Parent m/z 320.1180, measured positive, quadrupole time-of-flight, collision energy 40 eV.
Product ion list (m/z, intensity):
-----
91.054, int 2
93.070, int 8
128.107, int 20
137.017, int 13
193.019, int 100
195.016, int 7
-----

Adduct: [M+H]+
Formula: C14H17N5O2S
Smiles: O=C(Nc1c[nH]nc1-c1nccs1)N1C2CCC1CC(O)C2
